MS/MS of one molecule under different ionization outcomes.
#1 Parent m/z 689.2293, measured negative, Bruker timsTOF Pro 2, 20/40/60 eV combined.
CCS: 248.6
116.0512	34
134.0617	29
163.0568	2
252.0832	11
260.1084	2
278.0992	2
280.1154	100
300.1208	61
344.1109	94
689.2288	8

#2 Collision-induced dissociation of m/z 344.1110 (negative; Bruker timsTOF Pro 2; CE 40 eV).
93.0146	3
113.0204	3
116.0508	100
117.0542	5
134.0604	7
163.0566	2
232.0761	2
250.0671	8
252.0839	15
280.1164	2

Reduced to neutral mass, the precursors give 345.1183 from 689.2293 as [2M-H]-, 345.1183 from 344.1110 as [M-H]-.
From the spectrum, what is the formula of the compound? C19H17F2NO3. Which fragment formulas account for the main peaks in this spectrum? from the [2M-H]- precursor, 344.1109 C19H16F2NO3-; 300.1208 C18H16F2NO-; 252.0832 C16H11FNO-; 134.0617 C8H8NO-. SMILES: O=C(O)Cc1cccc(C(=O)NC2(c3c(F)cccc3F)CCC2)c1.
